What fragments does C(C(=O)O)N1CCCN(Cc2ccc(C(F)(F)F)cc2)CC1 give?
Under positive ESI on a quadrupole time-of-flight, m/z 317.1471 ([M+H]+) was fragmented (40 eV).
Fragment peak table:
{70.0659, 3%}
{72.0813, 2%}
{82.0654, 2%}
{84.0813, 2%}
{88.0760, 7%}
{98.0839, 4%}
{102.0551, 8%}
{109.0449, 4%}
{113.1078, 2%}
{116.0710, 17%}
{159.0421, 100%}
{188.0688, 3%}
{202.0839, 14%}
{216.0999, 11%}
{271.1417, 3%}
{317.1470, 5%}
CCS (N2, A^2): 168.8
